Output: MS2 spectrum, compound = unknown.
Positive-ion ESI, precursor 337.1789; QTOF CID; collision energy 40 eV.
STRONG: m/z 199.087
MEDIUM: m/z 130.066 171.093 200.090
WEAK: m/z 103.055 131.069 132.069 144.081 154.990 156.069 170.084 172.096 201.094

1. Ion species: [M+H]+
2. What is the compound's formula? C18H20N6O
3. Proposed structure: Cc1cc(C)n(-c2ccc(C(=O)N3CCCC3c3nc[nH]n3)cc2)n1
